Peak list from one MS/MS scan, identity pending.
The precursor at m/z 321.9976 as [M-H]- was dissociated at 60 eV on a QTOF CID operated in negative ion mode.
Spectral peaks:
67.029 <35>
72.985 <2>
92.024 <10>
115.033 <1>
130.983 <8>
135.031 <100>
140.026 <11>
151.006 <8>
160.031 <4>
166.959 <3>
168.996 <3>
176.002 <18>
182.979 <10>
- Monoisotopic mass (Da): 323.0044
- Looking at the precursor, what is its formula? C12H6ClFN5OS-
- Determine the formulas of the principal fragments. 92.024 C4H2N3-, 67.029 C3H3N2-
- What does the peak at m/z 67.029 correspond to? C3H3N2-
- Which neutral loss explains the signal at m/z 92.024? C8H4ClFN2OS
- Assigned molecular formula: C12H7ClFN5OS
- What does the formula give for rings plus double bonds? 11
- Anyone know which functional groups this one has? amide; benzene ring; pyrazole; aryl fluoride; aryl chloride
- Structure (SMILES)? O=C(Nc1nnc(-c2c(F)cccc2Cl)s1)c1cc[nH]n1
